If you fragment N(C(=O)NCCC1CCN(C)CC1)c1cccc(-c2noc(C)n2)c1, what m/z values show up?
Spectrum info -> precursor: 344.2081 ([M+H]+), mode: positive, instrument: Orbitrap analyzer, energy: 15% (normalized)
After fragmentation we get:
STRONG, >30%	344.2079
MEDIUM, 5-30%	169.1336
WEAK, <5%	126.1276 143.1543
